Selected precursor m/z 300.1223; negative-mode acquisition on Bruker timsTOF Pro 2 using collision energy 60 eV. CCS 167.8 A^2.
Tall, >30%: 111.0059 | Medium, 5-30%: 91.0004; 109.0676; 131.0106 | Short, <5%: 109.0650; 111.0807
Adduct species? [M-H]-
Neutral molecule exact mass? 301.1290
Formula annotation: C15H18F3NO2
Can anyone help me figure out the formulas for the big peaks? 131.0106 C6H2F3-; 109.0650 C7H9O-
What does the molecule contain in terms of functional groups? amide; alcohol; benzene ring; aryl fluoride
Resolved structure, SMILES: C1CCCC(C)(CNC(=O)c2c(F)cc(F)cc2F)C1O
